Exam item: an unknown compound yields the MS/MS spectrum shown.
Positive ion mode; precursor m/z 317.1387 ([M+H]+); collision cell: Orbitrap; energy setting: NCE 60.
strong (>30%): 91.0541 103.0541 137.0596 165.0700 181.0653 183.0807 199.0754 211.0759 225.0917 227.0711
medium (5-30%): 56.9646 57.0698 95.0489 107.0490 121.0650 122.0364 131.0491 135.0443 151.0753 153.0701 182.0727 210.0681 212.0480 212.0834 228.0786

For [M+H]+ the neutral molecule weighs 317.1387 - 1.0073 = 316.1314.
Within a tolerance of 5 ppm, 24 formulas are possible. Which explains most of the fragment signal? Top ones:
C11H20N6O3S -1.1 ppm, 98%
C18H20O5 +1.1 ppm, 98%
C8H18F2N6O5 +2.4 ppm, 64%
C13H21ClN4O3 +3.8 ppm, 68%
C12H21N4O4P +4.4 ppm, 94%
Candidate C18H20O5 preferred (+1.1 ppm, RDBE 9); candidates such as C11H20N6O3S achieve the same coverage only with more heteroatom kinds.
Assigned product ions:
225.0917 C15H13O2+, loss of C3H8O3
151.0753 C9H11O2+, loss of C9H10O3
137.0596 C8H9O2+, loss of C10H12O3
135.0443 C8H7O2+, loss of C10H14O3
131.0491 C9H7O+, loss of C9H14O4
122.0364 C7H6O2+, loss of C11H15O3
121.0650 C8H9O+, loss of C10H12O4
103.0541 C8H7+, loss of C10H14O5
91.0541 C7H7+, loss of C11H14O5; benzyl/tropylium
Taken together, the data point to Combretastatin A4 (C18H20O5; c1(C=Cc2cc(OC)c(OC)c(OC)c2)ccc(OC)c(O)c1).
From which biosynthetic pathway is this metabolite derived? Shikimates and Phenylpropanoids; Stilbenoids; Monomeric stilbenes
